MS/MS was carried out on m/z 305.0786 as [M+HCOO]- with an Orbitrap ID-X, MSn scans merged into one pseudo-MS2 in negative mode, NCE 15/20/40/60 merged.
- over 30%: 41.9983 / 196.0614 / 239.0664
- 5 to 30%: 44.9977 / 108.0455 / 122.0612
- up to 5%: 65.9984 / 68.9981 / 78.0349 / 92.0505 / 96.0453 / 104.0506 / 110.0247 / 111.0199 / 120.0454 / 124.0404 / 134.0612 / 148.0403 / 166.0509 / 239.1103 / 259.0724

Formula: C10H13FN2O5
Smiles: CC1(F)C(O)C(CO)OC1n1ccc(=O)[nH]c1=O
